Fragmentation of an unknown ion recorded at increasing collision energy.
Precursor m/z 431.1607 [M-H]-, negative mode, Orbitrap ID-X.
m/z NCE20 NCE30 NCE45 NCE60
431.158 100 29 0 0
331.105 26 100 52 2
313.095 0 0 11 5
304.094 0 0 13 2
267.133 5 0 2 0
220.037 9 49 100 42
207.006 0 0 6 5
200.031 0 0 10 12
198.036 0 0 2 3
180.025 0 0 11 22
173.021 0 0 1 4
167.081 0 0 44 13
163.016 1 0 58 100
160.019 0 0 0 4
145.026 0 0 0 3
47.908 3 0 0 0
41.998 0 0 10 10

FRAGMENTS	220.037 C12H5F3N-; 41.998 CNO-
FORMULA	C20H24F4N2O4
SMILES	CC(C)(C)OC(=O)N1CCC(C(=O)NCC(=O)c2ccc(F)c(C(F)(F)F)c2)CC1
